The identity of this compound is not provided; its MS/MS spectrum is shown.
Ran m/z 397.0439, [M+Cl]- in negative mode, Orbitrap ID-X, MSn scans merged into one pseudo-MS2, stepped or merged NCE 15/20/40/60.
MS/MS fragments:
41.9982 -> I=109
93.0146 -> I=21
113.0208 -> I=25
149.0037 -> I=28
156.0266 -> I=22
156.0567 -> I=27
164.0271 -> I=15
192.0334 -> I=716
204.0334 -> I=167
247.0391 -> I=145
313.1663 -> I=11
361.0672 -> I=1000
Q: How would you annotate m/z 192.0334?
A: C9H7ClN3-
Q: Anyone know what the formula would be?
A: C17H13ClF2N4O
Q: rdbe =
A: 12
Q: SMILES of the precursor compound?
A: c1(CCNC(=O)c2cc(F)cc(F)c2)nc(-c2ccc(Cl)cc2)n[nH]1
